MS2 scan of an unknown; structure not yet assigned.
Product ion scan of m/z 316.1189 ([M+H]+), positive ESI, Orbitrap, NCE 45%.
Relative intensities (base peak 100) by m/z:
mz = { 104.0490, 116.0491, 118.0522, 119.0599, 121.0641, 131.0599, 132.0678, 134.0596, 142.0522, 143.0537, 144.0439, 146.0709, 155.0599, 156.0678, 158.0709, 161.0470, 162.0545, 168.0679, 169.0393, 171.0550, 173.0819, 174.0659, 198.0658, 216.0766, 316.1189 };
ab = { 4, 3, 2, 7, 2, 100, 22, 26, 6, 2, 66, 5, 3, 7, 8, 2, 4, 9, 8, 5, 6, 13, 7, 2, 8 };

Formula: C18H13N5O
Smiles: C(c1noc(-c2cccc3cc[nH]c23)n1)n1cnc2ccccc21
